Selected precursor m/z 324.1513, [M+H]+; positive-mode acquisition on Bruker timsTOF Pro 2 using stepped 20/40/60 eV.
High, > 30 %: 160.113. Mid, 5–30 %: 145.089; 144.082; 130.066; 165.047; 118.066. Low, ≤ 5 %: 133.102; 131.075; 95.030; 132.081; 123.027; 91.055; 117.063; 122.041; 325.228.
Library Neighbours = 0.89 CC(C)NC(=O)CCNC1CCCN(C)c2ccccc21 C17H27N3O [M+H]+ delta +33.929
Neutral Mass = 323.1434
Candidate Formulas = C21H22ClN (-0.2 ppm), C10H21N5O7 (-0.2 ppm), C19H18FN3O (+2.0 ppm); 35 CHNOPSFCl formulas within 10 ppm
Formula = C19H18FN3O
Name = N-{[5-(4-fluorophenyl)-1,3,4-oxadiazol-2-yl]methyl}-5,6,7,8-tetrahydronaphthalen-1-amine
Smiles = Fc1ccc(-c2nnc(CNc3cccc4c3CCCC4)o2)cc1
